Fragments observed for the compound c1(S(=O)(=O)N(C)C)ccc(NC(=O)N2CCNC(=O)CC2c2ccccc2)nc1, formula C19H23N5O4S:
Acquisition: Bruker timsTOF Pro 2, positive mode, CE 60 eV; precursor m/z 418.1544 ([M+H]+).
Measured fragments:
data = [(103.0549, 59, "C8H7+"), (120.0326, 41), (121.0400, 32, "C6H5N2O+"), (131.0499, 100, "C9H7O+"), (137.0351, 26, "C6H5N2O2+"), (174.0923, 49, "C11H12NO+"), (185.0026, 24, "C6H5N2O3S+"), (228.0442, 24)]
Ion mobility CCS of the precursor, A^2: 198.8
